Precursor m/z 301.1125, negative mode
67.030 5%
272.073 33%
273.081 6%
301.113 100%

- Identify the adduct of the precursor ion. [M-H]-
- Calculate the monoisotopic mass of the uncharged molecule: 302.1201
- MolecularFormula: C15H18N4OS
- List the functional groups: benzene ring, imidazole, thiazole
- Report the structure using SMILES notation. CCOc1cccc2sc(NCCCn3ccnc3)nc12
- Proposed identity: N-(3-(1H-imidazol-1-yl)propyl)-4-ethoxybenzo[d]thiazol-2-amine
- MS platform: Orbitrap ID-X
- CE: NCE 20%
